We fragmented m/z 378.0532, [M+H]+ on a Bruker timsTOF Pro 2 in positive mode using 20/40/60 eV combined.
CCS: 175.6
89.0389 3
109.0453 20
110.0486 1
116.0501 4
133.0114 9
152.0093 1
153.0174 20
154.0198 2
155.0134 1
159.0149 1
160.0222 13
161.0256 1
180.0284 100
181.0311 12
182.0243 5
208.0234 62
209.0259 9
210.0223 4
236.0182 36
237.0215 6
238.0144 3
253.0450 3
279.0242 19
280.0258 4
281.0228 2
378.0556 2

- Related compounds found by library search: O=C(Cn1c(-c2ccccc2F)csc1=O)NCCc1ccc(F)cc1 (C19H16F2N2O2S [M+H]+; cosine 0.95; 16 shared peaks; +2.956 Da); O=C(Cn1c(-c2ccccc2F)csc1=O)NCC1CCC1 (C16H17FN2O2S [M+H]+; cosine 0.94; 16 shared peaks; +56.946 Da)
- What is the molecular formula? C14H11F4N3O3S
- Annotate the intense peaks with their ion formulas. 279.0242 C12H8FN2O3S+, 236.0182 C11H7FNO2S+, 109.0453 C7H6F+
- Which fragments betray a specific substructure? 109.0453 = fluorobenzyl
- What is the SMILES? O=C(Cn1c(-c2ccccc2F)csc1=O)NC(=O)NCC(F)(F)F
